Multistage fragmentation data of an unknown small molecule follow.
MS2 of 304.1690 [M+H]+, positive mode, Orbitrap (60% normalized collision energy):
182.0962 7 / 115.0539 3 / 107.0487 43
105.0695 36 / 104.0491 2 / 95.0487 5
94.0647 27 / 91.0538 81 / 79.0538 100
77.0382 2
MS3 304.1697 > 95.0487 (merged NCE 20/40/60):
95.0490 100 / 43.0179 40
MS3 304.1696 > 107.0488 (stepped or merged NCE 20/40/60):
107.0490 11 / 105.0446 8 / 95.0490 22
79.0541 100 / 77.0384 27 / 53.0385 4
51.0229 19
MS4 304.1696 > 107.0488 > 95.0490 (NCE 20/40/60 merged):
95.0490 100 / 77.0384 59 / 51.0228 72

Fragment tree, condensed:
C21H22NO+ -(C14H15N)-> C7H7O+ -(C)-> C6H7O+
{"formula": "C21H21NO", "name": "3-Anilino-1,3-diphenyl-1-propanol", "smiles": "OC(CC(Nc1ccccc1)c1ccccc1)c1ccccc1"}
